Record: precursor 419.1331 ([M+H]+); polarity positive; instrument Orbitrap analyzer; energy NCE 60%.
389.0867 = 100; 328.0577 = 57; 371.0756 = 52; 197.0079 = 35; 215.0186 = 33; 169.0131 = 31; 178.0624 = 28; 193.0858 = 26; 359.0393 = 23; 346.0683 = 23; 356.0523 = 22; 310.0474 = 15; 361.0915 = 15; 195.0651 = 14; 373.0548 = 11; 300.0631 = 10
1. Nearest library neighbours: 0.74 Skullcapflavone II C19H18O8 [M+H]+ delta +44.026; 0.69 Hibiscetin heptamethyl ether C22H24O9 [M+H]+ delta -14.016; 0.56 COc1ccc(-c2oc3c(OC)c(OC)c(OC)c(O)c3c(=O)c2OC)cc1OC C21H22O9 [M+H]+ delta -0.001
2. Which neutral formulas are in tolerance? C11H20F2N6O9 (-0.4 ppm), C15H20F6N4OS (-0.9 ppm), C21H22O9 (-1.3 ppm), C16H26Cl2F6O (-1.6 ppm), C12H21F3N6O5S (+2.9 ppm); 108 CHNOPSFCl formulas within 5 ppm
3. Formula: C21H22O9
4. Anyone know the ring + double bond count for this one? 11
5. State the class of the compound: Flavonoids
6. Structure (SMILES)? COc1cc(-c2cc(=O)c3c(O)c(OC)c(OC)c(OC)c3o2)cc(OC)c1OC
7. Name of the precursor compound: Gardenin A
